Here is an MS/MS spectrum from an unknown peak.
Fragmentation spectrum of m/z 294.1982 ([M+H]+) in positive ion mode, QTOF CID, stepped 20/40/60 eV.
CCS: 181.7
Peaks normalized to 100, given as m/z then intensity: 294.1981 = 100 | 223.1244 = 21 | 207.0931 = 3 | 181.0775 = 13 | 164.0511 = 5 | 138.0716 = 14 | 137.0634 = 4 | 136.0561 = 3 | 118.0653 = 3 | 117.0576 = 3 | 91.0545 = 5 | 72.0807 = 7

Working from [M+H]+: M = 294.1982 - 1.0073 = 293.1909 Da.
Against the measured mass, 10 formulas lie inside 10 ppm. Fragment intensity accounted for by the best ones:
C18H28ClN -0.4 ppm, 22%
C16H24FN3O +2.0 ppm, 95%
C16H27N3S -5.6 ppm, 22%
C19H23N3 +5.9 ppm, 22%
C9H21F2N9 +7.2 ppm, 17%
A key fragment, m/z 138.0716, matches C8H9FN+ derived from C16H24FN3O and has no counterpart in C19H23N3.
Formula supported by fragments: C16H24FN3O, +2.0 ppm, RDBE 6.
The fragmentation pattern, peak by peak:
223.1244 C12H16FN2O+, loss of C4H9N
207.0931 C11H12FN2O+, loss of C5H13N
181.0775 C9H10FN2O+, loss of C7H15N
164.0511 C9H7FNO+, loss of C7H18N2
138.0716 C8H9FN+, loss of C8H16N2O
137.0634 C8H8FN+, loss of C8H17N2O
72.0807 C4H10N+, loss of C12H15FN2O
Our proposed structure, c1cc(C(=O)NC(C)C)cc(F)c1N1CCN(CC)CC1, matches the formula C16H24FN3O.
